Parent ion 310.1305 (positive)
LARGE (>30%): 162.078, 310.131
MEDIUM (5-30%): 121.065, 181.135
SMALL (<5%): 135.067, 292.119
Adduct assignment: [M+H]+
Which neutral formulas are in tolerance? C16H15N5O2 (+2.1 ppm), C15H20ClN3O2 (-3.8 ppm), C13H19ClF3N3 (+4.1 ppm), C8H20ClN9S (-6.0 ppm), C15H19NO6 (+6.4 ppm); 32 CHNOPSFCl formulas within 10 ppm
Elemental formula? C16H15N5O2
Which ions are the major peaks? 162.078 C7H8N5+; 121.065 C8H9O+
Which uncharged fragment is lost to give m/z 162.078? C9H8O2
What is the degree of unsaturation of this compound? 12
Structure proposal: COc1ccccc1CC(=O)Nc1nnc(-c2ccccn2)[nH]1
Which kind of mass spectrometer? Bruker timsTOF Pro 2
CE: 20 eV
Collision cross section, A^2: 175.5
